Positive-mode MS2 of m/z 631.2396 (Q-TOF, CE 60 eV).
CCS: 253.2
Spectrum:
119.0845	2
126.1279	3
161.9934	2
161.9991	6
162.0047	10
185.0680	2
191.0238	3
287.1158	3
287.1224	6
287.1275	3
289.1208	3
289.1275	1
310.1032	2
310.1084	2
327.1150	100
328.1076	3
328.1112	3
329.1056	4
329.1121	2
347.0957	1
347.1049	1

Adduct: [2M+Na]+
Neutral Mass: 304.1245
Formula: C16H20N2O2S
Smiles: CCCC1(CO)CCCN1C(=O)c1ccc2ncsc2c1
